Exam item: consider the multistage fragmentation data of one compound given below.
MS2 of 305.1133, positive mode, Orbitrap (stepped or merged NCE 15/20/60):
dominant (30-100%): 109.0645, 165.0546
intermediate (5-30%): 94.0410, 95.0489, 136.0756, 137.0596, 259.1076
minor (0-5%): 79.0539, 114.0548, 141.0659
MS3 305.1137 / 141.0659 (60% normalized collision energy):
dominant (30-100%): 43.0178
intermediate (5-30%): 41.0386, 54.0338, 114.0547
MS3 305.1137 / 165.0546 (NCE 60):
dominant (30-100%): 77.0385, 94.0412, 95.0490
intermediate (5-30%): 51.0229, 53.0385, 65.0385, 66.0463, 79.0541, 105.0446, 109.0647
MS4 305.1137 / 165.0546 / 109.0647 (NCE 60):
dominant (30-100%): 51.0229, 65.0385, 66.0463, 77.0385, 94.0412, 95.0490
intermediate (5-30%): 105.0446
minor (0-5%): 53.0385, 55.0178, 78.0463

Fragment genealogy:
C15H17N2O5+, minus C9H8O3 gives C6H9N2O2+
C15H17N2O5+, minus C6H8N2O2 gives C9H9O3+, minus C2O2 gives C7H9O+
- Note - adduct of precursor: [M+H]+
- Composition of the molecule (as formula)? C15H16N2O5
- Enter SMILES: COc1ccc(C(NC(=O)Cc2cc(C)on2)C(=O)O)cc1
